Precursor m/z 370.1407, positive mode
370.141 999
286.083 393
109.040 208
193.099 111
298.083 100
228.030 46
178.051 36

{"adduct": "[M+H]+", "formula": "C19H19N3O5", "precursor_ion": "C19H20N3O5+", "fragments": "298.083 C15H12N3O4+, 286.083 C14H12N3O4+, 193.099 C10H13N2O2+, 178.051 C9H8NO3+, 109.040 C5H5N2O+", "smiles": "Cc1c(C(=O)Nc2ccc3oc(C(=O)O)cc3c2)cnn1C1CCOCC1", "name": "5-[5-methyl-1-(oxan-4-yl)-1H-pyrazole-4-amido]-1-benzofuran-2-carboxylic acid", "instrument": "Bruker timsTOF Pro 2", "collision_energy": "stepped 20/40/60 eV", "ccs": "195.8"}
